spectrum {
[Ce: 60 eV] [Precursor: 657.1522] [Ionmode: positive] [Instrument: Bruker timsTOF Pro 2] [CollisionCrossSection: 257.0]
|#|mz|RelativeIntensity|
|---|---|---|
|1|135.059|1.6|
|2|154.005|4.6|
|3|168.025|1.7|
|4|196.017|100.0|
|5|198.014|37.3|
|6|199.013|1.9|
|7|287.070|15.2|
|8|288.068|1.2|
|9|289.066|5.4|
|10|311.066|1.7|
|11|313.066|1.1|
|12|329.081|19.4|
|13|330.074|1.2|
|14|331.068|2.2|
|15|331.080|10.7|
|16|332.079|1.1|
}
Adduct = [2M+H]+
Formula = C16H13ClN4O2
Groups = amide, benzene ring, pyrazole, aryl chloride
Smiles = c12ccc(NC(=O)c3cc(NC(C)=O)ccc3Cl)cc1n[nH]c2
Name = 2-chloro-5-acetamido-N-(2H-indazol-6-yl)benzamide
